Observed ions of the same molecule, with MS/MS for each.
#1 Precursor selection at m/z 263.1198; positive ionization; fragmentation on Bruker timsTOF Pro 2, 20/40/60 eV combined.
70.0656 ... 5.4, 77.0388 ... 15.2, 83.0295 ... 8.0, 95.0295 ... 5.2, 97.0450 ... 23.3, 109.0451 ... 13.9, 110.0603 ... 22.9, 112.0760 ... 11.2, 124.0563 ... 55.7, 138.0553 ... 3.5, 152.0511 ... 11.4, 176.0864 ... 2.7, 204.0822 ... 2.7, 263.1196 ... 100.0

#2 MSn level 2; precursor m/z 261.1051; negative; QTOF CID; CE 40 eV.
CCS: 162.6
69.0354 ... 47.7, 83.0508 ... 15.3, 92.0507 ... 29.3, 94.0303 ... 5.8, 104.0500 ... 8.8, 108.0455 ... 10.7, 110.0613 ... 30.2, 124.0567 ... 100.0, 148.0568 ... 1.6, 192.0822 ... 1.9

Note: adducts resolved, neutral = 262.1125 from 263.1198 as [M+H]+; 262.1124 from 261.1051 as [M-H]-.
FORMULA	C14H15FN2O2
FRAGMENTS	from the [M+H]+ precursor, 124.0563 C7H7FN+, 110.0603 C6H8NO+, 109.0451 C7H6F+, 97.0450 C6H6F+, 77.0388 C6H5+
SMILES	Cc1ccc(NC(=O)Cc2c(C)noc2C)cc1F
